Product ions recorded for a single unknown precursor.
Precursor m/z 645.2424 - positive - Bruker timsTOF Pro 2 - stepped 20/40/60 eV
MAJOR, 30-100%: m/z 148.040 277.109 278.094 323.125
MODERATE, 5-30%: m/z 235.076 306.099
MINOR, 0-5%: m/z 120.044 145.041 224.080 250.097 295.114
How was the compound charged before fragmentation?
[2M+H]+
What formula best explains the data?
C16H14N6O2
Give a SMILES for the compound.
Cc1ccc(NC(=O)c2cccc(C(N)=O)c2)cc1-n1cnnn1
